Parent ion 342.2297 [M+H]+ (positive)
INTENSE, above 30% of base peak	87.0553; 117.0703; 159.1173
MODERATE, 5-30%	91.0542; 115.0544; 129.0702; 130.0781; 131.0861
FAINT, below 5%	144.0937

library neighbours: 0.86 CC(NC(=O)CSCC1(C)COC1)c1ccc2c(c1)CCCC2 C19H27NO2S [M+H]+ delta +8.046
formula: C19H27N5O
smiles: CCc1nncn1CCNC(=O)NC(C)c1ccc2c(c1)CCCC2
name: 3-[2-(3-ethyl-4H-1,2,4-triazol-4-yl)ethyl]-1-[1-(5,6,7,8-tetrahydronaphthalen-2-yl)ethyl]urea
instrument: Bruker timsTOF Pro 2
collision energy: 60 eV
ccs: 179.5
